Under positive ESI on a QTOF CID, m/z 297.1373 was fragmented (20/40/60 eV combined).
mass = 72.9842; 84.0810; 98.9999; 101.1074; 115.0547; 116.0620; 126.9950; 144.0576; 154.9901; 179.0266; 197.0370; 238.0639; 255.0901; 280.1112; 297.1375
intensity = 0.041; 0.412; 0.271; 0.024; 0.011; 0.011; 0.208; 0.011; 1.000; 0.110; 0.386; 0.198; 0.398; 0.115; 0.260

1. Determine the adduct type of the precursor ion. [M+H]+
2. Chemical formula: C15H21ClN2O2
3. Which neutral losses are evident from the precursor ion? H3N (ammonia) to 280.1112, C3H6 (propene) to 255.0901
4. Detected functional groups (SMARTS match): amide; primary amine; benzene ring; piperidine; aryl chloride
5. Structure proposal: CC(C)Oc1ccc(Cl)cc1C(=O)N1CCCC(N)C1
6. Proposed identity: 1-[5-chloro-2-(propan-2-yloxy)benzoyl]piperidin-3-amine
